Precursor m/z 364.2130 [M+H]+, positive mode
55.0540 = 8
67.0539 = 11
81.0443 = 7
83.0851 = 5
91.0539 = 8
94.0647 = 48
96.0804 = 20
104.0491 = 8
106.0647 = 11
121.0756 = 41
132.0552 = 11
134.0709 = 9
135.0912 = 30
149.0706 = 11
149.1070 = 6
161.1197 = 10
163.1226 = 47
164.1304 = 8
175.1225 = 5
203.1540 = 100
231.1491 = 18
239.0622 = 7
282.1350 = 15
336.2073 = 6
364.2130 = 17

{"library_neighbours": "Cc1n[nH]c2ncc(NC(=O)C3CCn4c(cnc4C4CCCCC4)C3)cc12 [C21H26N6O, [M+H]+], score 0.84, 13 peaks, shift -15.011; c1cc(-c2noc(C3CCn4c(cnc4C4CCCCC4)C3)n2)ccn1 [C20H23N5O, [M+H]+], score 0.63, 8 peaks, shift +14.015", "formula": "C21H25N5O", "fragments": "203.1540 C13H19N2+, 163.1226 C10H15N2+, 121.0756 C7H9N2+", "smiles": "O=C(Nc1ccc2[nH]ncc2c1)C1CCn2c(cnc2C2CCCCC2)C1", "instrument": "Orbitrap ID-X", "collision_energy": "NCE 60"}
